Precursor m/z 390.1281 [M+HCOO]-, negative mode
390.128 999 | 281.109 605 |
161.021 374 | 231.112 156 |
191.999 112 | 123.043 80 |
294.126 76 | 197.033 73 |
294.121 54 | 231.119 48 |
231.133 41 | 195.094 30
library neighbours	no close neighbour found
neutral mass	345.1300
candidate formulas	C15H18F3N3O3 (-0.4 ppm), C8H15F4N9O2 (+4.1 ppm), C10H25Cl2N7S (+8.6 ppm); 66 CHNOPSFCl formulas within 10 ppm
formula	C15H18F3N3O3
fragments	281.109 C14H15F2N2O2-, 231.112 C11H14F3N2-, 161.021 C7H4F3O-
rdbe	7
smiles	NC(=O)NCC1CCCCN1C(=O)c1ccc(OC(F)F)cc1F
instrument	Bruker timsTOF Pro 2
collision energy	stepped 20/40/60 eV
ccs	179.1
